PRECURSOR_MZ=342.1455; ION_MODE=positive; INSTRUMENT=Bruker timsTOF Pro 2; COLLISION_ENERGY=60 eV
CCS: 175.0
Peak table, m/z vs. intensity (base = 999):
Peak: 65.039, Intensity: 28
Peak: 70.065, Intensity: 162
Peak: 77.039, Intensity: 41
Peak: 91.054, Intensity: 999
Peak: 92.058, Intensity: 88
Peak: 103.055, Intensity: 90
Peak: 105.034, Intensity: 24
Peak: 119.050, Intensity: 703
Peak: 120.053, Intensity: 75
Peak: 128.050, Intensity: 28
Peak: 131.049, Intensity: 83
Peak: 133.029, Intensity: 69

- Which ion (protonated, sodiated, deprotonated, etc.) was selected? [M+H]+
- Neutral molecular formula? C18H19N3O4
- Translate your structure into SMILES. CCc1nc(C2CCCN2C(=O)C2Cc3ccccc3C(=O)O2)no1
